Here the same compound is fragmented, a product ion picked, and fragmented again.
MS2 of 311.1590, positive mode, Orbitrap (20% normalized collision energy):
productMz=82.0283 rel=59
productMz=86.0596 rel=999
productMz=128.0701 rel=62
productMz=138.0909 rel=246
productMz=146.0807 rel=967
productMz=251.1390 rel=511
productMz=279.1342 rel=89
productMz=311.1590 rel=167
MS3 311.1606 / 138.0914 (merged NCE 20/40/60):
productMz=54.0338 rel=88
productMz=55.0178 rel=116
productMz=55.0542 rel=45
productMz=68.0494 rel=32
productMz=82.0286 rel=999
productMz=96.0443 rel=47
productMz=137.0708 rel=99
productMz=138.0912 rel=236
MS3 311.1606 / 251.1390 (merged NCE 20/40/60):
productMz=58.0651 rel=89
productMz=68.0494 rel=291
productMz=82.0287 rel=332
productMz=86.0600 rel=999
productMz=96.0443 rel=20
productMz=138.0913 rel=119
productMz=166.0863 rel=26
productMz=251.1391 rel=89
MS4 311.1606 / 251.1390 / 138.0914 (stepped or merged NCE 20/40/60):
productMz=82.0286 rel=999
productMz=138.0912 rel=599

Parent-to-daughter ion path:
C15H23N2O5+, minus C7H11NO4 gives C8H12NO+
C15H23N2O5+, minus C2H4O2 gives C13H19N2O3+, minus C5H7NO2 gives C8H12NO+
Adduct	[M+H]+
Formula	C15H22N2O5
Smiles	COC(=O)C1CC(O)CN1C(=O)C(c1cc(C)no1)C(C)C
